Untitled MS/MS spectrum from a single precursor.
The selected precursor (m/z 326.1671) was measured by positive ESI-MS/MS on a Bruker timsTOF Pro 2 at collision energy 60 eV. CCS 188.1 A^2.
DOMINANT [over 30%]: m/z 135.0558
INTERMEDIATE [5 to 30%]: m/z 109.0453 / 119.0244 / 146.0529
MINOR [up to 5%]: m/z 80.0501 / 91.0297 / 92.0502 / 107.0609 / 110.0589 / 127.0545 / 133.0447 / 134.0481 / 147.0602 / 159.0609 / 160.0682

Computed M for [M+H]+: 326.1671 - 1.0073 = 325.1598
Accurate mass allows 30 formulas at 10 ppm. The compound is C19H20FN3O (+2.4 ppm, 11 rings plus double bonds).
Reading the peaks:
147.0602 C10H8F+, loss of C9H13N3O
146.0529 C10H7F+, loss of C9H14N3O
135.0558 C7H7N2O+, loss of C12H14FN
134.0481 C7H6N2O+, loss of C12H15FN
127.0545 C10H7+, loss of C9H14FN3O
119.0244 C6H3N2O+, loss of C13H18FN
109.0453 C7H6F+, loss of C12H15N3O; fluorobenzyl
Final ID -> Cc1cc(NC(=O)N2CCC(=Cc3ccccc3F)CC2)ccn1 | C19H20FN3O
